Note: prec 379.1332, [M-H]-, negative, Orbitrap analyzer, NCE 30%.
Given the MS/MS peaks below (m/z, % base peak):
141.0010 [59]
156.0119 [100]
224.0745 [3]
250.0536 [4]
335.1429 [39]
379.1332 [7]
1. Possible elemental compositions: C18H24N2O5S (-0.3 ppm), C15H28ClF3O3S (+1.3 ppm), C13H27F2O8P (-1.8 ppm), C12H27Cl2FN4O4 (+3.0 ppm), C10H24Cl2F2N8O (-3.5 ppm); 63 CHNOPSFCl formulas within 5 ppm
2. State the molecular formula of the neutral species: C18H24N2O5S
3. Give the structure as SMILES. C=CCC(C)NC(=O)C1CCN(S(=O)(=O)c2ccc(C(=O)O)cc2)CC1
